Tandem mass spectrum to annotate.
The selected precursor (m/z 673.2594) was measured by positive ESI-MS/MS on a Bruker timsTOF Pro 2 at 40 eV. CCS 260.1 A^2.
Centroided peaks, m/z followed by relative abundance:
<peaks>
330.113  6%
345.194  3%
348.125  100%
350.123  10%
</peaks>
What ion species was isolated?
[2M+Na]+
Molecular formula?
C16H23NO4S
In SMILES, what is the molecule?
CC(C)CS(=O)(=O)CC(=O)N1CCC(C)c2cccc(O)c21
